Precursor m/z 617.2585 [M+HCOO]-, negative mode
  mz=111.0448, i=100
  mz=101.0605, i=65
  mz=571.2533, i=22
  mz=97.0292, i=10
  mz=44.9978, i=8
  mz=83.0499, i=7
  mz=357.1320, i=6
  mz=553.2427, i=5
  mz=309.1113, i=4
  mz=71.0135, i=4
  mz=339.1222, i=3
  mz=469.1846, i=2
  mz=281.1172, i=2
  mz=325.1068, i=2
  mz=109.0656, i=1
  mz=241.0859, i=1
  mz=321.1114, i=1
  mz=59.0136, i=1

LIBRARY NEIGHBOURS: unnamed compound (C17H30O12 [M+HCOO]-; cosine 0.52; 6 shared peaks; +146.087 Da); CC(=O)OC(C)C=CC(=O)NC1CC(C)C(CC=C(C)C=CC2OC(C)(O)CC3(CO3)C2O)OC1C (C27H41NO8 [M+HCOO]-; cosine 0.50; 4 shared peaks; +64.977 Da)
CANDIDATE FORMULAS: C28H46ClN2O4PS (-0.3 ppm), C31H40O10 (-3.2 ppm), C21H37N10O7P (+3.3 ppm), C27H42ClF5N2OS (-4.1 ppm); 233 CHNOPSFCl formulas within 5 ppm
FORMULA: C31H40O10
FRAGMENTS: 571.2533 C31H39O10-; 111.0448 C6H7O2-; 101.0605 C5H9O2-
CLASS: Lipids and lipid-like molecules > Prenol lipids > Triterpenoids
SMILES: CCC(C)C(=O)OC1CC(O)C23C4OCC5(C(O)CC2C1(C)C(O)O4)C3C(=O)CC1(C)C(c2ccoc2)CC2OC215
INSTRUMENT: Orbitrap ID-X
COLLISION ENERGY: stepped or merged NCE 20/30/60
